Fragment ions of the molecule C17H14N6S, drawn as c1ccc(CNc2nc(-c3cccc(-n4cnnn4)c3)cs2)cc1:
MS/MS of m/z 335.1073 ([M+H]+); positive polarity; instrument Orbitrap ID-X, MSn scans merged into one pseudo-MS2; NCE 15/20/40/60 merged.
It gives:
**major (>30%)** 307.1013, 91.0540
**moderate (5-30%)** 65.0384
**minor (<5%)** 229.0543
